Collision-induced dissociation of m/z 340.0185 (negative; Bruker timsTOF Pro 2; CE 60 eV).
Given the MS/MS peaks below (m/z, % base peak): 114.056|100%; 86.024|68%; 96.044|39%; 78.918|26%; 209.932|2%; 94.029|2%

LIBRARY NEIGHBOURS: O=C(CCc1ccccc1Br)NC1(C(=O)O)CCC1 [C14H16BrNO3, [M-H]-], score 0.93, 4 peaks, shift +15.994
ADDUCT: [M-H]-
FORMULA: C14H16BrNO4
FRAGMENTS: 114.056 C5H8NO2-; 96.044 C5H6NO-; 86.024 C3H4NO2-; 78.918 Br-
RDBE: 7
SMILES: c1cc(OC)cc(CC(=O)NC2(C(=O)O)CCC2)c1Br
